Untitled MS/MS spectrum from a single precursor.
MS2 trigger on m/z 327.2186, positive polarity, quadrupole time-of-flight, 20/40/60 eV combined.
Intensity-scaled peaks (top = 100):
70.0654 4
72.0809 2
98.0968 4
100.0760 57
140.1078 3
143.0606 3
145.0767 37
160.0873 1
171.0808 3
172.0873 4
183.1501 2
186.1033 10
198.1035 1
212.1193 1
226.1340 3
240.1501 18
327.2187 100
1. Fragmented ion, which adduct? [M+H]+
2. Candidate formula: C19H26N4O
3. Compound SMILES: Cc1cccc2c(N3CCCC(CN4CCOCC4)C3)ncnc12
